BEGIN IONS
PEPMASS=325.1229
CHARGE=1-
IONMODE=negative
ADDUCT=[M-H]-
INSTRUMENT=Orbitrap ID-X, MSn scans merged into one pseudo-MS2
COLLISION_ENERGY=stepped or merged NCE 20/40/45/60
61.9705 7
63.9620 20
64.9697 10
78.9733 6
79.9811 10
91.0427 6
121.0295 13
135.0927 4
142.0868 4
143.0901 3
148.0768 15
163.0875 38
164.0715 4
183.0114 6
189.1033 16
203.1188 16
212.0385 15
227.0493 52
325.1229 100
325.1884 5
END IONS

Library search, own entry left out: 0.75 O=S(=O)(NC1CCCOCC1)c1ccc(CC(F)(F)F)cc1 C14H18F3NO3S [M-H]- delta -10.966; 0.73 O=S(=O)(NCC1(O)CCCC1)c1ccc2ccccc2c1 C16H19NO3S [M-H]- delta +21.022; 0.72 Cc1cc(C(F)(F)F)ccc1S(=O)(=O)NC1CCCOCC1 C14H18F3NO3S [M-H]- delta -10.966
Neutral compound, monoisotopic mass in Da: 326.1300
Formula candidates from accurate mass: C15H22N2O4S (+0.5 ppm), C10H17F3N6O3 (-3.8 ppm), C13H27O5PS (-4.6 ppm); 27 CHNOPSFCl formulas within 5 ppm
Which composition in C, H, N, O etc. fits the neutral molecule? C15H22N2O4S
Structural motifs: amide, sulfonamide, benzene ring
Which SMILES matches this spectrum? CN(C)C(=O)c1cccc(S(=O)(=O)NC2CCCOCC2)c1
